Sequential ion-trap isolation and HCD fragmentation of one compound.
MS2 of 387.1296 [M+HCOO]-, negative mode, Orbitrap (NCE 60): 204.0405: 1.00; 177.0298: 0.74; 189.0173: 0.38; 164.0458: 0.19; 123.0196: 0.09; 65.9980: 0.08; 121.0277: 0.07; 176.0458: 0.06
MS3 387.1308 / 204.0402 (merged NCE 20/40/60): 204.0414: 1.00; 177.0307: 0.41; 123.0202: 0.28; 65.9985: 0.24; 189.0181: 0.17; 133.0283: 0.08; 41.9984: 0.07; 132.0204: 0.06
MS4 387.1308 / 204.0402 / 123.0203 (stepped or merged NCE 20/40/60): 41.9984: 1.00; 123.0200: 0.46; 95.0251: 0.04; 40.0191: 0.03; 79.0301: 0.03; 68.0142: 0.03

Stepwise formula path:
C18H19N4O6-, minus C9H13NO3 gives C9H6N3O3-
formula	C17H18N4O4
name	2-{3,6-DIMETHYL-4-OXO-4H,5H-[1,2]OXAZOLO[5,4-D]PYRIMIDIN-5-YL}-N-(4-ETHOXYPHENYL)ACETAMIDE
smiles	CCOc1ccc(NC(=O)Cn2c(C)nc3onc(C)c3c2=O)cc1
